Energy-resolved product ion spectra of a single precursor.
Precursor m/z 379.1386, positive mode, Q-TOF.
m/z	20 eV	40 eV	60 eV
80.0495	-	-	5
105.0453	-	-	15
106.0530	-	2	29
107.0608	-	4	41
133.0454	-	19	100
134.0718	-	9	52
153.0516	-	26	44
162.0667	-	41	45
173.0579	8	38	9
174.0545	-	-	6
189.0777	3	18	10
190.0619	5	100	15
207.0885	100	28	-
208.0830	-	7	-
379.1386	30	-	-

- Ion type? [M+H]+
- Label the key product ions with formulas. 207.0885 C9H11N4O2+, 190.0619 C9H8N3O2+, 173.0579 C9H8F3+, 162.0667 C8H8N3O+, 153.0516 C9H7F2+, 134.0718 C7H8N3+
- Assigned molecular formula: C18H17F3N4O2
- SMILES: Cc1cc(C(=O)NC(C)c2ccc(C(F)(F)F)cc2)c2c(=O)[nH]n(C)c2n1
